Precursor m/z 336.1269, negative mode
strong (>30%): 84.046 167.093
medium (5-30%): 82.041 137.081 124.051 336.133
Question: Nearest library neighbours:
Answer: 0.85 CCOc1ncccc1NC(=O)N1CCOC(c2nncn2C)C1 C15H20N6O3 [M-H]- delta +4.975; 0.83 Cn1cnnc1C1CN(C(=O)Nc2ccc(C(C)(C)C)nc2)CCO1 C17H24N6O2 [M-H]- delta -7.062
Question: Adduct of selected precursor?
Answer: [M-H]-
Question: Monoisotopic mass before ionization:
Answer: 337.1350
Question: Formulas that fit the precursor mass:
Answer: C10H18ClF2N9 (0.0 ppm), C12H21ClF5N3 (-0.7 ppm), C12H24ClN5O2S (+0.7 ppm), C15H17F2N5O2 (-2.5 ppm), C12H18F3N5O3 (-5.9 ppm); 50 CHNOPSFCl formulas within 10 ppm
Question: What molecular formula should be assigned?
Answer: C15H17F2N5O2
Question: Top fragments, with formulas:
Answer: 167.093 C7H11N4O-; 84.046 C4H6NO-; 82.041 C3H4N3-
Question: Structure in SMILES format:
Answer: Cn1cnnc1C1CN(C(=O)NCc2ccc(F)c(F)c2)CCO1
Question: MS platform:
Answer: Bruker timsTOF Pro 2
Question: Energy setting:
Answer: 20 eV
Question: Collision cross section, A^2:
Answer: 177.8
